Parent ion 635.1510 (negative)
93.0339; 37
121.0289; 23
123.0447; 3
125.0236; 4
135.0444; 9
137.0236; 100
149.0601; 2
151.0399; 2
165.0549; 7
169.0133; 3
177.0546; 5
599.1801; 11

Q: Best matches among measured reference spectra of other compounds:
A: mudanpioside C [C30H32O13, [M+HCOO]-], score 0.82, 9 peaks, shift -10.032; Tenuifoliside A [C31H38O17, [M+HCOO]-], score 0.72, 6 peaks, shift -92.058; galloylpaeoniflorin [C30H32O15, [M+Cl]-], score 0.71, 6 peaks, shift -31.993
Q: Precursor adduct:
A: [M+Cl]-
Q: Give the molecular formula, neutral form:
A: C30H32O13
Q: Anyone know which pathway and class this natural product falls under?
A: Terpenoids; Monoterpenoids; Pinane monoterpenoids
Q: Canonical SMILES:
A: C1(O)C(OC23CC4C5(O)CC2(C)OC(O5)C43COC(=O)c2ccc(O)cc2)OC(COC(=O)c2ccccc2)C(O)C1O
Q: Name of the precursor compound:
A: Benzoyloxypaeoniflorin
Q: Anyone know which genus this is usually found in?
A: Paeonia
Q: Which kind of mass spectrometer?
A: Orbitrap ID-X
Q: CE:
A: merged NCE 15/20/60
